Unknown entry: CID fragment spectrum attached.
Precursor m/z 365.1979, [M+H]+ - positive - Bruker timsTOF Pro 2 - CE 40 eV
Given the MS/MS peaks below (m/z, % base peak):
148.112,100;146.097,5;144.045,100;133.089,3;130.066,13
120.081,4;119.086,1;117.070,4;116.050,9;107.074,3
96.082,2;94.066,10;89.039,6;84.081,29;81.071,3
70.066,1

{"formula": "C21H24N4O2", "smiles": "C1CCCN(C(=O)CNC(=O)c2cc3ccccc3[nH]2)C1c1cccn1C", "name": "N-{2-[2-(1-methyl-1H-pyrrol-2-yl)piperidin-1-yl]-2-oxoethyl}-1H-indole-2-carboxamide"}
